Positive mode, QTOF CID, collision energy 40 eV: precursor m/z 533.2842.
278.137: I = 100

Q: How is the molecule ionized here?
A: [2M+Na]+
Q: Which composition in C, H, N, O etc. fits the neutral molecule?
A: C13H21NO4
Q: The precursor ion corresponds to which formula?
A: C26H42N2NaO8+
